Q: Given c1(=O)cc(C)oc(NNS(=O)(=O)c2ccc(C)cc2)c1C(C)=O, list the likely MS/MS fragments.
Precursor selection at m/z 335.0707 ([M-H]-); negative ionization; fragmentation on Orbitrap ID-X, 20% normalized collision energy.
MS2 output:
107.050	36	C7H7O-
109.029	2	C6H5O2-
123.045	14	C7H7O2-
151.039	8	C8H7O3-
155.016	100	C7H7O2S-
179.045	67	C8H7N2O3-
180.053	4	C8H8N2O3-
251.049	6	C11H11N2O3S-
335.070	46	C15H15N2O5S-
